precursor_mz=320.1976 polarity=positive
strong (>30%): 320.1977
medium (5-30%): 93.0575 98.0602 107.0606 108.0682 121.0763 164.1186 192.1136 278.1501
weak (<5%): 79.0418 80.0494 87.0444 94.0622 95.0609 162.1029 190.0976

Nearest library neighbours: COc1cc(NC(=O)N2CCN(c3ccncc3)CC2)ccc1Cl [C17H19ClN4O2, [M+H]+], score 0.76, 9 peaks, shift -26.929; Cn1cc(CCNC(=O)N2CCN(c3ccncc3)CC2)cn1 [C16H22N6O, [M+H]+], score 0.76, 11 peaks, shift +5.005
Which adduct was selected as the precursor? [M+H]+
Candidate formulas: C10H25N9OS (+0.1 ppm), C17H25N3O3 (+2.3 ppm), C10H22FN9O2 (+7.1 ppm); 17 CHNOPSFCl formulas within 10 ppm
Neutral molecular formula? C17H25N3O3
Formula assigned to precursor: C17H26N3O3+
Enter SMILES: n1ccc(N2CCN(C(=O)C3(OC(C)C)CCOC3)CC2)cc1
Identified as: 1-[3-(propan-2-yloxy)oxolane-3-carbonyl]-4-(pyridin-4-yl)piperazine
Which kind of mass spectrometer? Bruker timsTOF Pro 2
CE: 20/40/60 eV combined
Collision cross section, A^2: 181.6
